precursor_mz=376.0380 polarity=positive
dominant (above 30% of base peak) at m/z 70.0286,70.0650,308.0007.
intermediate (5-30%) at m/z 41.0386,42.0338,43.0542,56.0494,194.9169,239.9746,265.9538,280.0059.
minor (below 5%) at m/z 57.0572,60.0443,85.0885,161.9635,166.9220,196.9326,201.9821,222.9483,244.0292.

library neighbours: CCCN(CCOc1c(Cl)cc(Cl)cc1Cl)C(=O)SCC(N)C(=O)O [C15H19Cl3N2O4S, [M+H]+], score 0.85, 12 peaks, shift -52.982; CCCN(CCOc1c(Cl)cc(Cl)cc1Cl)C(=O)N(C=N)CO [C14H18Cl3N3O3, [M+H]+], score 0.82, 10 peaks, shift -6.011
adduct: [M+H]+
neutral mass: 375.0308
formula: C15H16Cl3N3O2
fragments: 308.0007 C12H13Cl3NO2+; 265.9538 C9H7Cl3NO2+; 70.0650 C4H8N+
class: Benzenoids > Phenol ethers
smiles: CCCN(CCOc1c(Cl)cc(Cl)cc1Cl)C(=O)n1ccnc1
name: Prochloraz
instrument: Orbitrap ID-X
collision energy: stepped or merged NCE 15/20/60
